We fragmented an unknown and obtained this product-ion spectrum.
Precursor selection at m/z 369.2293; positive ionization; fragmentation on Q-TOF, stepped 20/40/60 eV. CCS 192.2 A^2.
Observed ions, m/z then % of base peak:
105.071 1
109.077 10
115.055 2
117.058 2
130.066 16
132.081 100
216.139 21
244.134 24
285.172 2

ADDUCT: [M+H]+
FORMULA: C21H28N4O2
SMILES: Cc1cc(CNC(=O)C2Cc3ccccc3CN2C(=O)CC(C)C)n(C)n1
NAME: N-[(1,3-dimethyl-1H-pyrazol-5-yl)methyl]-2-(3-methylbutanoyl)-1,2,3,4-tetrahydroisoquinoline-3-carboxamide
